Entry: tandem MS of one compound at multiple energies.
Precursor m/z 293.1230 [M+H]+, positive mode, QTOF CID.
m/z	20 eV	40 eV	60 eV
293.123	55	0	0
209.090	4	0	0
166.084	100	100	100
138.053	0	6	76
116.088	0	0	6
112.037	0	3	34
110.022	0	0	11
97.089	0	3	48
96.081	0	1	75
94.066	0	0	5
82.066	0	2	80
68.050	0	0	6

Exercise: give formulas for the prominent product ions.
166.084 C7H11F3N+, 138.053 C5H7F3N+, 112.037 C3H5F3N+, 110.022 C3H3F3N+, 97.089 C6H11N+, 96.081 C6H10N+, 82.066 C5H8N+
Molecular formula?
C11H15F3N4O2
Structure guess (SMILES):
Cc1nc(C(=O)NC2CCC(C(F)(F)F)N(C)C2)no1
